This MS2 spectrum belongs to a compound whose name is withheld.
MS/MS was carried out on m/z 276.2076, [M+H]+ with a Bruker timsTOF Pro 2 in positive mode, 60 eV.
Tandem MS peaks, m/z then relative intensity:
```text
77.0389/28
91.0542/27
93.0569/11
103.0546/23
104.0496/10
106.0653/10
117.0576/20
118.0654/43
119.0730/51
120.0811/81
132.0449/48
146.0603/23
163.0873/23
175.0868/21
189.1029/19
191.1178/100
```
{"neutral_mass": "275.1998", "fragments": "191.1178 C11H15N2O+, 146.0603 C9H8NO+, 132.0449 C8H6NO+, 120.0811 C8H10N+, 119.0730 C8H9N+, 118.0654 C8H8N+, 103.0546 C8H7+, 77.0389 C6H5+", "formula": "C16H25N3O", "smiles": "C(C)(C)N1CCN(c2ccc(C(=O)NCC)cc2)CC1"}
